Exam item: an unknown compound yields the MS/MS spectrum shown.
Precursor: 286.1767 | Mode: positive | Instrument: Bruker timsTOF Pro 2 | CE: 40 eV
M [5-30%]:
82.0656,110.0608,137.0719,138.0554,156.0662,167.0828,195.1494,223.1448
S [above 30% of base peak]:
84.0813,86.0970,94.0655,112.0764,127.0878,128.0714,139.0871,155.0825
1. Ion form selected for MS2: [M+H]+
2. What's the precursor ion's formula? C13H24N3O4+
3. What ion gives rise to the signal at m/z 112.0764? C6H10NO+
4. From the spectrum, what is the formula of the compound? C13H23N3O4
5. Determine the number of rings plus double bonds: 4
6. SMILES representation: C1C(C(=O)NC(CC(C)C)C(=O)O)CCCN1C(N)=O
